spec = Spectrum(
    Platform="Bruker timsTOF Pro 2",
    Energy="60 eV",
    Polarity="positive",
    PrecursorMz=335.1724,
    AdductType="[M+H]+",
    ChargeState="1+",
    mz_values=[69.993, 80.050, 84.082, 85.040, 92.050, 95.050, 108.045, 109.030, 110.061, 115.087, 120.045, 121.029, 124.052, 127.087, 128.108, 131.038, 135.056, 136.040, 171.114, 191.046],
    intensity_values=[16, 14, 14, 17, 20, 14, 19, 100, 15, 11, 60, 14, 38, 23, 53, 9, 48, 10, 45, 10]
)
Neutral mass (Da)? 334.1641. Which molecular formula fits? C16H22N4O4. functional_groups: tertiary amine; urea; morpholine; furan. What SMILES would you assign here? Cc1occc1-c1cc(NC(=O)NCCN2CCOC(C)C2)no1. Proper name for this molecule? 3-[5-(2-methylfuran-3-yl)-1,2-oxazol-3-yl]-1-[2-(2-methylmorpholin-4-yl)ethyl]urea.
